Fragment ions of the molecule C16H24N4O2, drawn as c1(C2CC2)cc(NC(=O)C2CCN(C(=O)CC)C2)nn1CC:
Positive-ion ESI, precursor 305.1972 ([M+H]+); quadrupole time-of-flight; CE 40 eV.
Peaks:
98.0608	42	C5H8NO+
124.0875	33	C6H10N3+
136.0879	21	C7H10N3+
150.0670	11	C7H8N3O+
152.1189	100	C8H14N3+
164.1188	55	C9H14N3+
178.0980	18	C9H12N3O+
249.1721	12	C13H21N4O+
CCS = 174.9
